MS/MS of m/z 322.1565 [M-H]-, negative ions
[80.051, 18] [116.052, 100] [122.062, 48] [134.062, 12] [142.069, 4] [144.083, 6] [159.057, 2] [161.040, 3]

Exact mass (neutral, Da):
323.1634
Possible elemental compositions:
C10H23FN7O2P (+0.9 ppm), C19H21N3O2 (+1.2 ppm), C9H22FN9OS (-4.4 ppm), C12H26FN5S2 (+7.5 ppm); 28 CHNOPSFCl formulas within 10 ppm
Formula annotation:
C19H21N3O2
Please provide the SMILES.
CCn1cc(C(=O)NCc2c(C)cc(C)[nH]c2=O)c2ccccc21
Name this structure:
N-[(4,6-dimethyl-2-oxo-1,2-dihydropyridin-3-yl)methyl]-1-ethyl-1H-indole-3-carboxamide
MS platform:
Bruker timsTOF Pro 2
Energy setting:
60 eV
CCS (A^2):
187.2
